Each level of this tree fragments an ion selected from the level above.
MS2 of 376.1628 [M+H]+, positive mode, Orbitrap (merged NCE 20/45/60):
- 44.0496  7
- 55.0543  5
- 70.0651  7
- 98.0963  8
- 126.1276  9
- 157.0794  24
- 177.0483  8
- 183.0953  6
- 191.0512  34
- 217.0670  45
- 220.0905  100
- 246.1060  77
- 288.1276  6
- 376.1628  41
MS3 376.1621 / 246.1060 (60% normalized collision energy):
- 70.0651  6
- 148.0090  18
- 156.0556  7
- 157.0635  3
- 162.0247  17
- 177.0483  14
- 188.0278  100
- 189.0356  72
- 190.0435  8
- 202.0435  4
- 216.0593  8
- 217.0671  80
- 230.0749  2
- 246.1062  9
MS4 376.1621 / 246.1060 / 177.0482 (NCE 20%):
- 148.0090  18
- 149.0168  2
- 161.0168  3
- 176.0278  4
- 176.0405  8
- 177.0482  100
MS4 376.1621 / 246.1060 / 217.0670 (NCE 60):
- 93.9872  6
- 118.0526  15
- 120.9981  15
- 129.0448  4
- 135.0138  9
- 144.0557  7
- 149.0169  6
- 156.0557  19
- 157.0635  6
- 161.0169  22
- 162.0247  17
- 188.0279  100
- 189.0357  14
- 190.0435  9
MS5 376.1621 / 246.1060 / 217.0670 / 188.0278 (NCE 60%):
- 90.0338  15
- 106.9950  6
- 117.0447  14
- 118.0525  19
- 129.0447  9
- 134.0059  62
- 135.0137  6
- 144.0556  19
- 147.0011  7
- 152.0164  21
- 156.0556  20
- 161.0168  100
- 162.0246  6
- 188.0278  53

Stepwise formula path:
C18H26N5S2+, minus C5H10N2S gives C13H16N3S+, minus C4H7N gives C9H9N2S+
C18H26N5S2+, minus C5H10N2S gives C13H16N3S+, minus C2H5 gives C11H11N3S+, minus C2H5 gives C9H6N3S+
1. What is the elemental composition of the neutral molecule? C18H25N5S2
2. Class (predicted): Diazinanes / Piperazines
3. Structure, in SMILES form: CCCc1cc2c(N3CCN(C4=NCC(C)(C)S4)CC3)ncnc2s1
4. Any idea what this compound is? MI 2
